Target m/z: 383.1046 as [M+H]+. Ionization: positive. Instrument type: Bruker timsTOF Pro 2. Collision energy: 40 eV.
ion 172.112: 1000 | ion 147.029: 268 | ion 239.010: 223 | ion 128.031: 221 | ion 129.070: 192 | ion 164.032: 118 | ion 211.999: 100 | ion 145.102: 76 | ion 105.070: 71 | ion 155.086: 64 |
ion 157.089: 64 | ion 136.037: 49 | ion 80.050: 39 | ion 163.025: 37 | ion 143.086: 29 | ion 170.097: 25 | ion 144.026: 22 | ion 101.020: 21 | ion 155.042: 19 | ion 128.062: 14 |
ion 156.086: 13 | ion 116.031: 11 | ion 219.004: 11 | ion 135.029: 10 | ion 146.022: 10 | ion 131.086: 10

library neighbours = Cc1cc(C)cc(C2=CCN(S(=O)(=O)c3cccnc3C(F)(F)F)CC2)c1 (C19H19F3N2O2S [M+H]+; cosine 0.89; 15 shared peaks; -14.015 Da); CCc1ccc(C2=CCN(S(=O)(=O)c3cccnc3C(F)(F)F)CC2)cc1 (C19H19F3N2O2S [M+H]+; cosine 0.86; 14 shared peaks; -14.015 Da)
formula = C18H17F3N2O2S
smiles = Cc1cccc(C2=CCN(S(=O)(=O)c3ccc(C(F)(F)F)nc3)CC2)c1
